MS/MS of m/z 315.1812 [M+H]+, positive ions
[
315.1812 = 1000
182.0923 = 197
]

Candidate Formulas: C9H26N6O4S (+1.0 ppm), C17H22N4O2 (-1.1 ppm), C11H28Cl2N6 (-4.2 ppm); 16 CHNOPSFCl formulas within 5 ppm
Formula: C17H22N4O2
Fragments: 182.0923 C8H12N3O2+
Smiles: COc1cc(OC)nc(N2CCN(c3cccc(C)c3)CC2)n1
Instrument: Orbitrap ID-X
Collision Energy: NCE 15%
